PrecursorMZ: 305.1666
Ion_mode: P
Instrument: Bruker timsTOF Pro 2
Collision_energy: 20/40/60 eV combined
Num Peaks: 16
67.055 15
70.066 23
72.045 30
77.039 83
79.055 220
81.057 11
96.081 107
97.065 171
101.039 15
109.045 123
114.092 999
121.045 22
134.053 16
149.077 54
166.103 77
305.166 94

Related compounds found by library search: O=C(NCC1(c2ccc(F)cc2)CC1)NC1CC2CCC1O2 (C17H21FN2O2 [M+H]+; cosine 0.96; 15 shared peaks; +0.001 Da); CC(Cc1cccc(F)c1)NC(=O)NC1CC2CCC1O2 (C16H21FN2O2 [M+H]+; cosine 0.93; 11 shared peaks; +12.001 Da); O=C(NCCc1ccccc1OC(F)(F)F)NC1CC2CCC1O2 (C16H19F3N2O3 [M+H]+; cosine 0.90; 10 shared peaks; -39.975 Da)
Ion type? [M+H]+
Exact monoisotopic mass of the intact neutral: 304.1587
Formula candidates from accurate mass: C18H25O2P (+0.4 ppm), C17H21FN2O2 (+2.0 ppm), C12H24N4O3S (+7.9 ppm); 23 CHNOPSFCl formulas within 10 ppm
Empirical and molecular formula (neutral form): C17H21FN2O2
Any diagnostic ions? 109.045 = fluorobenzyl, 77.039 = phenyl
Compound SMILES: O=C(NCC1(c2cccc(F)c2)CC1)NC1CC2CCC1O2
